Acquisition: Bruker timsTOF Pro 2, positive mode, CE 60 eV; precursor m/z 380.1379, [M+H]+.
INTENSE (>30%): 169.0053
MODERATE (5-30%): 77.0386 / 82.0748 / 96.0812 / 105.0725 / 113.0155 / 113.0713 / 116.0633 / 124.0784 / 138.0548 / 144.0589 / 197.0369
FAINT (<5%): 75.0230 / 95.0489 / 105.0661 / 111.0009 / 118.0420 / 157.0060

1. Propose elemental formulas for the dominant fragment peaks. 169.0053 C8H6ClO2+, 113.0713 C5H9N2O+, 113.0155 C6H6Cl+, 96.0812 C6H10N+, 77.0386 C6H5+
2. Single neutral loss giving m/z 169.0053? C10H17N3O2
3. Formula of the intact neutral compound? C18H22ClN3O4
4. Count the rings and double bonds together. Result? 9
5. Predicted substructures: lactam; urea; benzene ring; pyrrolidine; aryl chloride
6. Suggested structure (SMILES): O=C1CC2(CCN(C(=O)NCc3cc(Cl)c4c(c3)OCCCO4)C2)CN1
